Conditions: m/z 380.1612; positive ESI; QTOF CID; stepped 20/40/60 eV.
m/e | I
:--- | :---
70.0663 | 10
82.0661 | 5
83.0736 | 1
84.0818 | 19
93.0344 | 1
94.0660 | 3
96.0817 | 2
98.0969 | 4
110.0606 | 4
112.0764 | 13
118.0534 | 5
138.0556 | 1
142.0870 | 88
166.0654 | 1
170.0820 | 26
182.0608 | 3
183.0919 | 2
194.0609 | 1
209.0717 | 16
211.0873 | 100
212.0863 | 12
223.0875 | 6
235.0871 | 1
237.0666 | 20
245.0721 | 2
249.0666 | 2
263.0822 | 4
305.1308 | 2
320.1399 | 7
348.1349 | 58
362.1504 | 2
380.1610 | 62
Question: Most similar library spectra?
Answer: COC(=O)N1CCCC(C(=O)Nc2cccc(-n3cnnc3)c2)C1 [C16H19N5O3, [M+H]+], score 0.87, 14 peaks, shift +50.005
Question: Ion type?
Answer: [M+H]+
Question: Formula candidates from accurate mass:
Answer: C16H24F3N3O2S (-0.6 ppm), C15H27Cl2N5O2 (-0.7 ppm), C21H21N3O4 (+1.9 ppm); 93 CHNOPSFCl formulas within 10 ppm
Question: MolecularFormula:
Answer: C21H21N3O4
Question: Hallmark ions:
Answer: 84.0818 = tetrahydropyridinium (piperidine type)
Question: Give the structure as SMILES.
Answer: COC(=O)N1CCCC(C(=O)Nc2ccc(-c3nc4ccccc4o3)cc2)C1
Question: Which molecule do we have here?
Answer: methyl 3-{[4-(1,3-benzoxazol-2-yl)phenyl]carbamoyl}piperidine-1-carboxylate
